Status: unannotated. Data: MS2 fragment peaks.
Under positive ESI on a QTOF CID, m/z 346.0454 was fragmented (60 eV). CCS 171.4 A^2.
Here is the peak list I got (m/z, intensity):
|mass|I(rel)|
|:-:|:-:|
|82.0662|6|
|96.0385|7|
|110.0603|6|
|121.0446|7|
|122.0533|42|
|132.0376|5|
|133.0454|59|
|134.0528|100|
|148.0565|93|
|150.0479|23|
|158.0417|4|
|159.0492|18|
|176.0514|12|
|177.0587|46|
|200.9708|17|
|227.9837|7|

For [M+H]+ the neutral molecule weighs 346.0454 - 1.0073 = 345.0381.
Elemental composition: C14H17BrFNO3, +1.6 ppm, RDBE 6.
What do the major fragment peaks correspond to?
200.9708 C8H7BrF+, loss of C6H11NO3
177.0587 C10H8FNO+, loss of C4H10BrO2
176.0514 C10H7FNO+, loss of C4H11BrO2
159.0492 C10H6FN+, loss of C4H12BrO3
148.0565 C9H7FN+, loss of C5H11BrO3
134.0528 C9H7F+, loss of C5H11BrNO3
133.0454 C9H6F+, loss of C5H12BrNO3
122.0533 C8H7F+, loss of C6H11BrNO3
96.0385 C6H5F+, loss of C8H13BrNO3
Which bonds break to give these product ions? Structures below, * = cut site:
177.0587 *C(=O)N1CCc2cc(*)c(F)cc2C1
176.0514 *C(=O)N1CCc2cc(*)c(F)cc2C1
148.0565 *c1cc2c(cc1F)CN(*)CC2
Best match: CC(C)(O)C(O)C(=O)N1CCc2cc(Br)c(F)cc2C1 [C14H17BrFNO3]
